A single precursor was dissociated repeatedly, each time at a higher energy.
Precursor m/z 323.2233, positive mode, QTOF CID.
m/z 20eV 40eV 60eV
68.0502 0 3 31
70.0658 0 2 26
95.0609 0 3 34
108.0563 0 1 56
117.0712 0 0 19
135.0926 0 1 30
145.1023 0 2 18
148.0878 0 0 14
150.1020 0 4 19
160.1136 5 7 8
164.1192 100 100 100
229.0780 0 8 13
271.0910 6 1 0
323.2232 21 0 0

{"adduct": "[M+H]+", "formula": "C20H26N4", "smiles": "c1ccc2c(c1)CCCCC2NCc1cnc(N2CCCC2)nc1"}
